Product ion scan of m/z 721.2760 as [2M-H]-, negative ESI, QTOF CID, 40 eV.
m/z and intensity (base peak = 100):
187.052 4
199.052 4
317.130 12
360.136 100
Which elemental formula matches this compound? C21H19N3O3. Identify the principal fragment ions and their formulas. 360.136 C21H18N3O3-, 317.130 C20H17N2O2-, 199.052 C11H7N2O2-, 187.052 C10H7N2O2-. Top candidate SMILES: C1C(c2ccccc2)C(C(N)=O)CN1C(=O)c1c[nH]c(=O)c2ccccc12.
